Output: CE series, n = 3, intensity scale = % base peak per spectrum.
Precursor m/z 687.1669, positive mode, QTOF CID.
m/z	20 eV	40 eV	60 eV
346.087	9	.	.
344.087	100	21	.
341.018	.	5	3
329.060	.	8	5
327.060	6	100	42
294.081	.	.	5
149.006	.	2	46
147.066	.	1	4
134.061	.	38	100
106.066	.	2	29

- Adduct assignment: [2M+H]+
- Which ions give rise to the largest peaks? 149.006 C8H5OS+, 134.061 C8H8NO+, 106.066 C7H8N+
- Which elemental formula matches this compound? C17H14FN3O2S
- What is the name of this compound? 4-[({5-[(2-fluorophenyl)methyl]-1,3,4-oxadiazol-2-yl}sulfanyl)methyl]benzamide
- What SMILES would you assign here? NC(=O)c1ccc(CSc2nnc(Cc3ccccc3F)o2)cc1
